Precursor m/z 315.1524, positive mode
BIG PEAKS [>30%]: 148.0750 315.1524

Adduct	[M+H]+
Neutral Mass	314.1453
Formula	C18H22N2OS
Fragments	148.0750 C9H10NO+
Smiles	CN(C)c1cccc(C(=O)N2CCC(c3ccsc3)CC2)c1
Instrument	Orbitrap ID-X
Collision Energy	20% (normalized)
